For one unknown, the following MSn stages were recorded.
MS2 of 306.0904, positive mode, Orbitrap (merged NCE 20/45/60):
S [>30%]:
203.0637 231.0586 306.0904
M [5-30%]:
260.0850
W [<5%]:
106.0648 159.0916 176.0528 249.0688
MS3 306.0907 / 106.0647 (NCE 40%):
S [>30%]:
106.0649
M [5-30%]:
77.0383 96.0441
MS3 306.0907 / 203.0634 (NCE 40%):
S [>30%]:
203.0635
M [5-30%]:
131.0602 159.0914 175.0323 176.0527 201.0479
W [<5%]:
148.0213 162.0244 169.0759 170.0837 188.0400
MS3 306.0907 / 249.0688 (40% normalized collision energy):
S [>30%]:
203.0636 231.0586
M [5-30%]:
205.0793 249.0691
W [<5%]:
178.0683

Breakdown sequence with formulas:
C14H16N3O3S+, minus C3H5NO3 gives C11H11N2S+
C14H16N3O3S+, minus C2H3NO gives C12H13N2O2S+
Precursor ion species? [M+H]+. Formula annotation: C14H15N3O3S. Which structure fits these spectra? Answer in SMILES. Nc1c(C(=O)NCC(=O)O)sc2nc3c(cc12)CCCC3.
